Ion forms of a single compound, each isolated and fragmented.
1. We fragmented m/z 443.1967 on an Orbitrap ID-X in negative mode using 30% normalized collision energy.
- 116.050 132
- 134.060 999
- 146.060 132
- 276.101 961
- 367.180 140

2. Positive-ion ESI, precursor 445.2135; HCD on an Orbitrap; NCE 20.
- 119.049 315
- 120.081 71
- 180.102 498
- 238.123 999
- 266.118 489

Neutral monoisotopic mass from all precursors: 444.2040 from 443.1967 as [M-H]-, 444.2062 from 445.2135 as [M+H]+.
Provide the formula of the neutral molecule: C27H28N2O4. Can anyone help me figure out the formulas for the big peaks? from the [M+H]+ precursor, 266.118 C17H16NO2+; 238.123 C16H16NO+; 180.102 C10H14NO2+; 120.081 C8H10N+; 119.049 C8H7O+. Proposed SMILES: Cc1ccc(C(=O)NC(Cc2ccccc2)C(=O)NC(Cc2ccccc2)C(=O)OC)cc1.
